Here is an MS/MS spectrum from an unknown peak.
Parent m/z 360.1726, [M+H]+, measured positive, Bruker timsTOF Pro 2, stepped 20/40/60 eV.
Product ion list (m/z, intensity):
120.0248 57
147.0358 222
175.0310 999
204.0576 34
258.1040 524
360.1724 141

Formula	C19H22FN3O3
Smiles	O=C(c1cc2nccnc2cc1F)N1CCC(OCC2CCCO2)CC1
